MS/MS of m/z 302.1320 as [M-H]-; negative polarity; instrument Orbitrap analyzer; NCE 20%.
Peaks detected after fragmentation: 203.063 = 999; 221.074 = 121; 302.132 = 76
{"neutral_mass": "303.1383", "candidate_formulas": "C18H22ClNO (+0.9 ppm), C17H22NO2P (+1.5 ppm), C7H20F2N7O2P (+2.8 ppm), C16H18FN3O2 (+3.2 ppm), C10H20F3N3O4 (-4.3 ppm); 13 CHNOPSFCl formulas within 5 ppm", "formula": "C16H18FN3O2", "precursor_ion": "C16H17FN3O2-", "fragments": "203.063 C11H8FN2O-", "groups": "amide, benzene ring, pyrimidine, aryl fluoride", "smiles": "CC(C)CNC(=O)Cn1cnc(-c2ccc(F)cc2)cc1=O"}
